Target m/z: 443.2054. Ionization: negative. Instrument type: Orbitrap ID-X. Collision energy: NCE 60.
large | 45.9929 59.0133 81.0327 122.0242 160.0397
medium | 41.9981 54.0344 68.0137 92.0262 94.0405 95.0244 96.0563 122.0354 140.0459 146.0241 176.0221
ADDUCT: [M-H]-
NEUTRAL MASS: 444.2121
PRECURSOR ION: C21H27N6O5-
FRAGMENTS: 160.0397 C9H6NO2-, 146.0241 C8H4NO2-, 122.0354 C5H4N3O-, 122.0242 C6H4NO2-, 95.0244 C4H3N2O-, 94.0405 C4H4N3-, 81.0327 C3H3N3-, 45.9929 NO2-
DIAGNOSTIC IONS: 41.9981 = cyanate
FORMULA: C21H28N6O5
RDBE: 11
GROUPS: amide; nitro; urea; benzene ring; morpholine; pyrazole
SMILES: CCC(NC(=O)Nc1cnn(CC(=O)N2CC(C)OC(C)C2)c1)c1cccc([N+](=O)[O-])c1
